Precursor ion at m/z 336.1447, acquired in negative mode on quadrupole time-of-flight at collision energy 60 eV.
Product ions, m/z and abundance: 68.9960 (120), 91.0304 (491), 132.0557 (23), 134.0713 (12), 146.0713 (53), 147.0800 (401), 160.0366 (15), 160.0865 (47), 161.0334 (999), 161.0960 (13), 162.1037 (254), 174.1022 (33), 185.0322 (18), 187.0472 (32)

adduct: [M-H]-
neutral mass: 337.1514
precursor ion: C16H17F3N5-
fragments: 161.0334 C6H4F3N2-, 147.0800 C8H9N3-, 91.0304 C5H3N2-
formula: C16H18F3N5
rdbe: 9
groups: aniline nitrogen, pyridine, piperidine, trifluoromethyl
smiles: FC(F)(F)c1cccc(N2CCC(c3n[nH]c(C4CC4)n3)CC2)n1
